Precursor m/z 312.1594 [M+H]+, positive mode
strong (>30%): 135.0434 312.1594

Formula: C19H21NO3
Identify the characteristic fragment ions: 135.0434 = methylenedioxybenzyl or methoxybenzoyl
Predicted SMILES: COc1ccc(C2CCN(C(=O)c3ccccc3OC)C2)cc1
MS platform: Orbitrap ID-X
Which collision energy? 20% (normalized)
